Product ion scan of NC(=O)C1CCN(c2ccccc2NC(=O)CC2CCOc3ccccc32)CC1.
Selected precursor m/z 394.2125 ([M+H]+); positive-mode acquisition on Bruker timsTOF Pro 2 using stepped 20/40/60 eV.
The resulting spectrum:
  79.0548 = 3 = C6H7+
  103.0544 = 3 = C8H7+
  105.0703 = 36 = C8H9+
  131.0501 = 6 = C9H7O+
  133.0653 = 83 = C9H9O+
  173.1077 = 3 = C11H13N2+
  175.1233 = 4 = C11H15N2+
  199.1236 = 3 = C13H15N2+
  203.1187 = 27 = C12H15N2O+
  220.1450 = 17 = C12H18N3O+
  377.1889 = 3 = C23H25N2O3+
  394.2135 = 100 = C23H28N3O3+
Collision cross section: 191.2
